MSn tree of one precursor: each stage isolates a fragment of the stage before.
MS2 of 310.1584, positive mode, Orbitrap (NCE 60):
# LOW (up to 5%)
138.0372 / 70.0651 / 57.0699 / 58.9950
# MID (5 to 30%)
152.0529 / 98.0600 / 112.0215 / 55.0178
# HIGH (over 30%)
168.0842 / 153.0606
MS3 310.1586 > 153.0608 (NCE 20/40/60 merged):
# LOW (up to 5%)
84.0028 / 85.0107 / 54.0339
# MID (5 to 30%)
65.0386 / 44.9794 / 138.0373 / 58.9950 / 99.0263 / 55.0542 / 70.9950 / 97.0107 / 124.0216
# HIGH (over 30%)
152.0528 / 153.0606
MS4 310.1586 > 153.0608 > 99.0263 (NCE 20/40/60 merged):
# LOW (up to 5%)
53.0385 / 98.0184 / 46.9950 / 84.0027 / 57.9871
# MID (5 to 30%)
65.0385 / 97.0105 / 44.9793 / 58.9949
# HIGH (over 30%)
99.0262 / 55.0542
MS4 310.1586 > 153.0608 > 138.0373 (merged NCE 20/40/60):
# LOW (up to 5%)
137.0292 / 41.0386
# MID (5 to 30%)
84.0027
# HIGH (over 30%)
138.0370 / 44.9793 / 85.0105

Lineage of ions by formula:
C15H24N3O2S+ -(C7H13N2O2)-> C8H11NS+ -(CH3)-> C7H8NS+
- What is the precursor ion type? [M+H]+
- Give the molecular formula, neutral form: C15H23N3O2S
- Molecular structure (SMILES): c1sc(C(C)NC(=O)C2CCCC(=O)N2)nc1C(C)(C)C
- What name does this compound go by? (2R)-N-[1-(4-tert-butyl-1,3-thiazol-2-yl)ethyl]-6-oxopiperidine-2-carboxamide
